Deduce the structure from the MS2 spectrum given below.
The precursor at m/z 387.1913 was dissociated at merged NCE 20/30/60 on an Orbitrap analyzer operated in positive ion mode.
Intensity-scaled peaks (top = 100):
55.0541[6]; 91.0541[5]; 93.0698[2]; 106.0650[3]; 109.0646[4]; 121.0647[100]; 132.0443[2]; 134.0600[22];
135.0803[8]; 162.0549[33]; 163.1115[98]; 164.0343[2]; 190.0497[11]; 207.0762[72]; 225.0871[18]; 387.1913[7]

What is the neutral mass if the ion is [M+H]+? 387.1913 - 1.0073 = 386.1840 Da.
41 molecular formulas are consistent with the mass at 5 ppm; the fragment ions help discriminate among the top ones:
C19H28F2N2O2S +0.2 ppm, 99%
C21H26N2O5 -0.4 ppm, 100%
C14H26N8O3S -2.2 ppm, 100%
C15H27N6O4P +2.3 ppm, 100%
C14H23FN8O4 +3.6 ppm, 100%
Candidate C21H26N2O5 preferred (-0.4 ppm, RDBE 10); candidates such as C14H26N8O3S achieve the same coverage only with more heteroatom kinds.
Identify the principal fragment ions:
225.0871 C10H13N2O4+, loss of C11H14O
207.0762 C10H11N2O3+, loss of C11H16O2
190.0497 C10H8NO3+, loss of C11H19NO2
163.1115 C11H15O+, loss of C10H12N2O4
162.0549 C9H8NO2+, loss of C12H19NO3
134.0600 C8H8NO+, loss of C13H19NO4
121.0647 C8H9O+, loss of C13H18N2O4; methoxybenzyl
Substructure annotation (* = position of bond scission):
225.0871 *NCC(O)c1cc(O)cc2c1OCC(=O)N2
163.1115 *C(C)(C)Cc1ccc(OC)cc1
121.0647 *Cc1ccc(OC)cc1
The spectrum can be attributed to Olodaterol, C21H26N2O5, COc1ccc(CC(C)(C)NCC(O)c2cc(O)cc3c2OCC(=O)N3)cc1.
